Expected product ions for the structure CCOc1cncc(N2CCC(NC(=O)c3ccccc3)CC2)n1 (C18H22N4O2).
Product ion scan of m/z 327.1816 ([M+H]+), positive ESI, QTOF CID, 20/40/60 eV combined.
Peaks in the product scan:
[77.039,29] "C6H5+";[82.066,3] "C5H8N+";[95.024,3] "C4H3N2O+";[96.056,3] "C4H6N3+";[105.034,75] "C7H5O+";[124.051,38] "C5H6N3O+";[150.067,6] "C7H8N3O+";[152.082,25] "C7H10N3O+";[178.098,18] "C9H12N3O+";[206.129,39] "C11H16N3O+";[327.182,100] "C18H23N4O2+"
